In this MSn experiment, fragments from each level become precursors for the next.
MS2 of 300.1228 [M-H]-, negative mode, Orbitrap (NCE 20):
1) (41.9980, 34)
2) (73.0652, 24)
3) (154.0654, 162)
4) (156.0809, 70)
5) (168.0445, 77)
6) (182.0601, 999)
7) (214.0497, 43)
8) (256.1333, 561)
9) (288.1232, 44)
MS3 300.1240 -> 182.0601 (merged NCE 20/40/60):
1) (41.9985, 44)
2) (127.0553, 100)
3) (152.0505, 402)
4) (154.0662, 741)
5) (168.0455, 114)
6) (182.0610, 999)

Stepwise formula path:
C17H18NO4- -(C5H10O3)-> C12H8NO-
Which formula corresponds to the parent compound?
C17H19NO4
Identify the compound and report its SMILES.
c1ccc2cc(C(NC(=O)OC(C)(C)C)C(=O)O)ccc2c1
